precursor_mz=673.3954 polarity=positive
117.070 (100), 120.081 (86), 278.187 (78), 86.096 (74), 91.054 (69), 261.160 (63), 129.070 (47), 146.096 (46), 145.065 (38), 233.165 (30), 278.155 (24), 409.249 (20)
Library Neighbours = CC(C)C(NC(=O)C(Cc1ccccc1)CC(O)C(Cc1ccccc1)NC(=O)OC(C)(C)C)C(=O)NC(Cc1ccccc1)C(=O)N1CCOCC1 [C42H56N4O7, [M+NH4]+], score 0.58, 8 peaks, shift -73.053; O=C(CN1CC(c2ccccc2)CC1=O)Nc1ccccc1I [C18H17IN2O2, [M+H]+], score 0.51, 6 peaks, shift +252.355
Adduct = [M+H]+
Neutral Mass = 672.3887
Formula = C39H52N4O6
Class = Hybrid peptides
Groups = amide, alcohol, carbamate, benzene ring
Smiles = CC(C)CC(NC(=O)C(Cc1ccccc1)CC(O)C(Cc1ccccc1)NC(=O)OC(C)(C)C)C(=O)NC(Cc1ccccc1)C(N)=O
Instrument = Orbitrap ID-X
Collision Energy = merged NCE 15/20/60
